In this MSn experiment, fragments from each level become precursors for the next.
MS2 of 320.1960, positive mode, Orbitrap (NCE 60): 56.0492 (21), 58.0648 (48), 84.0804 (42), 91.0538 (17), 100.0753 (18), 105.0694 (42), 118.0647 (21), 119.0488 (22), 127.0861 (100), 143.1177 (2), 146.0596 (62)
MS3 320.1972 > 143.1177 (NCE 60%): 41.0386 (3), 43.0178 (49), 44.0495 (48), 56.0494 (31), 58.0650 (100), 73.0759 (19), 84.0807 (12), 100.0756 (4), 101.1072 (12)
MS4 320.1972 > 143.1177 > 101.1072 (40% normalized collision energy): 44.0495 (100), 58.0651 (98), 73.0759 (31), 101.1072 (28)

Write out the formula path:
C17H26N3O3+ -(C10H11NO2)-> C7H15N2O+ -(C2H2O)-> C5H13N2+
What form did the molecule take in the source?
[M+H]+
Molecular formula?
C17H25N3O3
Connectivity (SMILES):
COCc1ccccc1CNC(=O)N1CCCN(C(C)=O)CC1
